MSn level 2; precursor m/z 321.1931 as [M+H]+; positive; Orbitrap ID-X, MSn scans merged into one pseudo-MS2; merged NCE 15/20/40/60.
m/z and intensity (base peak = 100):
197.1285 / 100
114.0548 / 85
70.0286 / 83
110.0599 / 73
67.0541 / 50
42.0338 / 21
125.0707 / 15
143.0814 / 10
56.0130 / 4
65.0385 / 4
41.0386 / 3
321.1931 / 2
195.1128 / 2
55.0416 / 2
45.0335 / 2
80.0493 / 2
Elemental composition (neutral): C16H24N4O3. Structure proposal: CCc1cnc(OC2CCN(C(=O)N3CCOCC3)CC2)nc1.
